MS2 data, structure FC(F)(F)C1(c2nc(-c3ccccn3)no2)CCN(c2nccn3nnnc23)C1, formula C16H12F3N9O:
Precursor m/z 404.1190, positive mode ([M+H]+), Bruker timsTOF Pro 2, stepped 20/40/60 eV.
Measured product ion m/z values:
(137.0219, 71)
(189.0583, 69)
(229.0705, 100) [C9H8F3N4+]
(256.0699, 79) [C11H9F3N3O+]
(257.0663, 40) [C10H8F3N4O+]
(349.1026, 39)
(376.1138, 69)
(404.1191, 79) [C16H13F3N9O+]
Ion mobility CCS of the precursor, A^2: 179.8
